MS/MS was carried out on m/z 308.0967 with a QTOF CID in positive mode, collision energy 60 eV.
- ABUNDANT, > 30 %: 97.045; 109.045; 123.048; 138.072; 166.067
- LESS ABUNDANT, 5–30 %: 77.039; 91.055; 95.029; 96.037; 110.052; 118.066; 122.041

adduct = [M+H]+
formula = C15H15ClFN3O
rdbe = 9
smiles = CN(C)c1ccc(C(=O)NCc2cc(Cl)ccn2)c(F)c1
